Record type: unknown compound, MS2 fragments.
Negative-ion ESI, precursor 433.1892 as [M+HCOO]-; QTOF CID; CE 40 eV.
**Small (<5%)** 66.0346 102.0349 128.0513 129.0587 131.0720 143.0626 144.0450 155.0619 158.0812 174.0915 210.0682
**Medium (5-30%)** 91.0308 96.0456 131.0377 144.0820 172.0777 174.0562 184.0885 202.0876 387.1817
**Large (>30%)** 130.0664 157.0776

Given [M+HCOO]-, one obtains M = 433.1892 - 44.9982 = 388.1910 Da.
87 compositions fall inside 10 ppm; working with C23H24N4O2 (+2.8 ppm; RDBE 14).
Assigned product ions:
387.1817 C23H23N4O2-, loss of formic acid from the adduct (CH2O2)
202.0876 C12H12NO2-, loss of C12H13N3O2
184.0885 C11H10N3-, loss of C13H15NO4
174.0562 C10H8NO2-, loss of C14H17N3O2
157.0776 C10H9N2-, loss of C14H16N2O4
144.0820 C10H10N-, loss of C14H15N3O4
130.0664 C9H8N-, loss of C15H17N3O4
Fragmentation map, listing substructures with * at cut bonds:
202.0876 *C(=O)NC(c1ccccc1)C1CCOC1
184.0885 *N1Cc2cnn(-c3ccccc3)c2C1
ID: O=C(NC(c1ccccc1)C1CCOC1)N1Cc2cnn(-c3ccccc3)c2C1  FORMULA: C23H24N4O2
